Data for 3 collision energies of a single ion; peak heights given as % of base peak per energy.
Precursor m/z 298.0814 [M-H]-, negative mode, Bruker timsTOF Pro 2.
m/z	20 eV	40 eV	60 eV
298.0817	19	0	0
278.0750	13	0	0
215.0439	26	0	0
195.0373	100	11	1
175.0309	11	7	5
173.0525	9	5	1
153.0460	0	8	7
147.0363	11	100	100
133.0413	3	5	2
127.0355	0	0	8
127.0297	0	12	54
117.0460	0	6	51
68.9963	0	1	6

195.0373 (C9H5F2N2O-) rules the low-energy spectrum, and 147.0363 (C8H4FN2-) rules the high-energy one.
Q: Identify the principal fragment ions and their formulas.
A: 278.0750 C13H10F2N3O2-, 215.0439 C9H6F3N2O-, 195.0373 C9H5F2N2O-, 175.0309 C9H4FN2O-, 147.0363 C8H4FN2-, 127.0297 C8H3N2-, 117.0460 C7H5N2-
Q: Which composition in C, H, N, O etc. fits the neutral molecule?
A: C13H12F3N3O2
Q: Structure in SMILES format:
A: Cc1cc(C(=O)Nc2ccccc2NCC(F)(F)F)on1
Q: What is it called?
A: 3-methyl-N-{2-[(2,2,2-trifluoroethyl)amino]phenyl}-1,2-oxazole-5-carboxamide
